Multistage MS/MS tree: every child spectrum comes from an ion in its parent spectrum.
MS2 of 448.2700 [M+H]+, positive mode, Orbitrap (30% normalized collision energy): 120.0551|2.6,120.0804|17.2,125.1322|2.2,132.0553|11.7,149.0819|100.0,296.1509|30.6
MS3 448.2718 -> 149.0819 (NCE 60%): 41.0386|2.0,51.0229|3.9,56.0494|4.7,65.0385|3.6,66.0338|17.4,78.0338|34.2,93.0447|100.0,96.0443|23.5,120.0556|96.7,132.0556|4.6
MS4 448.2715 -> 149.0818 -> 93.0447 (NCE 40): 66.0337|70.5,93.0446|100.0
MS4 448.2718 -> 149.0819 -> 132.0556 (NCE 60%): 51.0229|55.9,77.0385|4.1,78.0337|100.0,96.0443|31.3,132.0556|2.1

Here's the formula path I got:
C26H34N5O2+ -(C19H25NO2)-> C7H9N4+ -(C2H4N2)-> C5H5N2+
C26H34N5O2+ -(C19H25NO2)-> C7H9N4+ -(H3N)-> C7H6N3+
So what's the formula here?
C26H33N5O2
Compound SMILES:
CC(C)C1CCC(C(=O)NC(Cc2ccccc2)C(=O)NCc2nnc3ccccn23)CC1
